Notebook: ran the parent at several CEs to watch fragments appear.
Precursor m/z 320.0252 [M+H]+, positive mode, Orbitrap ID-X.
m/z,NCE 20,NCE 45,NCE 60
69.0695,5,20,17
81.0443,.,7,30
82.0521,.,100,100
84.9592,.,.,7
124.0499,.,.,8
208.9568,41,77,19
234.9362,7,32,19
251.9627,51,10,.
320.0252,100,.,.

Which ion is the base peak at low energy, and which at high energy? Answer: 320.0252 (C10H15IN3O+) and 82.0521 (C4H6N2+), respectively.
Predicted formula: C10H14IN3O
Name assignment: N-cyclopentyl-4-iodo-1-methyl-1H-pyrazole-5-carboxamide
Compound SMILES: c1(I)cnn(C)c1C(=O)NC1CCCC1
